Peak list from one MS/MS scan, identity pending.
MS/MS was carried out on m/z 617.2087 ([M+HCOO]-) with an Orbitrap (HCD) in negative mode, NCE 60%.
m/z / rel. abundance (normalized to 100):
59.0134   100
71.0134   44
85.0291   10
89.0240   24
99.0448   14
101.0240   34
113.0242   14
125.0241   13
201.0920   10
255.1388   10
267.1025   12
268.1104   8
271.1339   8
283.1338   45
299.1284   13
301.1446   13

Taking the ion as [M+HCOO]-, the neutral mass is 617.2087 - 44.9982 = 572.2105 Da.
Within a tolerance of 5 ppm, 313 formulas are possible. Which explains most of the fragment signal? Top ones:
C26H36O14 0.0 ppm, 100%
C33H33ClF4O2 0.0 ppm, 100%
C32H33F4O3P +0.3 ppm, 100%
C32H28N8OS -0.3 ppm, 100%
Fragment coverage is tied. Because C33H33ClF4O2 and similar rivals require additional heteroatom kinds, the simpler C26H36O14 is chosen (0.0 ppm; RDBE 9).
Annotated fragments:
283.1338 C18H19O3-, loss of C9H18O13
113.0242 C5H5O3-, loss of C22H32O13; hexuronic-acid or hexose ring fragment
101.0240 C4H5O3-, loss of C23H32O13
99.0448 C5H7O2-, loss of C22H30O14
89.0240 C3H5O3-, loss of C24H32O13
71.0134 C3H3O2-, loss of C24H34O14
59.0134 C2H3O2-, loss of C25H34O14; acetate or sugar cross-ring ion
Substructure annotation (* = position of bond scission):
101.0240 *C(O)C(O)C(*)CO
71.0134 *C(O)C(*)CO
npclassifier: Terpenoids; Triterpenoids; Quassinoids
Most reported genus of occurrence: Eurycoma
Structure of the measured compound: Eurycomanol 2-O-, C26H36O14, C1(OC2OC(CO)C(O)C(O)C2O)C=C(C)C2CC3OC(=O)C(O)C4(O)C(=C)C(O)C5(O)OCC34C5C2(C)C1O.
